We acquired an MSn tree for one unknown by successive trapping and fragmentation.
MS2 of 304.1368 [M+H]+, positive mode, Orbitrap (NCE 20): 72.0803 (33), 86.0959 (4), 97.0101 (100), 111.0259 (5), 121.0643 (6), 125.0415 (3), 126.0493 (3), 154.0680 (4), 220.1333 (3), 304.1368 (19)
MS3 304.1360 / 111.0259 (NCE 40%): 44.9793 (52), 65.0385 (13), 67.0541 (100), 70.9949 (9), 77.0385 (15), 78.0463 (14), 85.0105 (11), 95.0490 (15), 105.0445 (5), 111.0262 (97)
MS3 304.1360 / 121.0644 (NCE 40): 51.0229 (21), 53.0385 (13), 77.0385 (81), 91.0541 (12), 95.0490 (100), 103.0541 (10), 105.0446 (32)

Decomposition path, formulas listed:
C17H22NO2S+, minus C11H15NO2 gives C6H7S+
C17H22NO2S+, minus C9H13NOS gives C8H9O+
FORMULA	C17H21NO2S
SMILES	CCCN(Cc1ccsc1)C(=O)C(C)Oc1ccccc1
